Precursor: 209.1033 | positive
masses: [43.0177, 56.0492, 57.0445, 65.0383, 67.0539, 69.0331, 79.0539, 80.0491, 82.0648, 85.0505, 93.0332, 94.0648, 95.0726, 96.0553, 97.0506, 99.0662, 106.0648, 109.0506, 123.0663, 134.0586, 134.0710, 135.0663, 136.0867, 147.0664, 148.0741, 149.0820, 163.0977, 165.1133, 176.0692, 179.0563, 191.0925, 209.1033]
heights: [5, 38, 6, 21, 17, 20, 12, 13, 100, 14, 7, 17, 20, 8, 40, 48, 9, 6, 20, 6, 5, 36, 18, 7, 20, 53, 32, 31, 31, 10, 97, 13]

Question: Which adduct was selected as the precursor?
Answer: [M+H]+
Question: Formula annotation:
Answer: C9H12N4O2
Question: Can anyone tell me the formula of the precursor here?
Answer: C9H13N4O2+
Question: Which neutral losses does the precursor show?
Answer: H2O (water) to 191.0925
Question: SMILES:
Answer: CC1=C(C(=O)O)C(C)n2ncnc2N1C
Question: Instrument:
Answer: Orbitrap ID-X
Question: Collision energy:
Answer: NCE 45
